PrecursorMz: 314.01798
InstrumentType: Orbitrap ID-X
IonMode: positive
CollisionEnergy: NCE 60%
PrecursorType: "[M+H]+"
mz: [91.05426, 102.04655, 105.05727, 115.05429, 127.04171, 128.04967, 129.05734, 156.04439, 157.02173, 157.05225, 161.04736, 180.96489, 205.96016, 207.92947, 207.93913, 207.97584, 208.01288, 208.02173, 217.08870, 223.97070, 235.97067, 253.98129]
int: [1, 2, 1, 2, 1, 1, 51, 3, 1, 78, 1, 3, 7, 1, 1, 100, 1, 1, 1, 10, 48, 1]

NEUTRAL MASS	313.0102
PRECURSOR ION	C16H13BrNO+
FRAGMENTS	207.97584 C9H7BrN+; 157.05225 C10H7NO+; 129.05734 C9H7N+
FORMULA	C16H12BrNO
RDBE	11
GROUPS	benzene ring; pyridine; aryl bromide
SMILES	c1cccc(Cc2cc3cc(Br)ccc3[nH]c2=O)c1
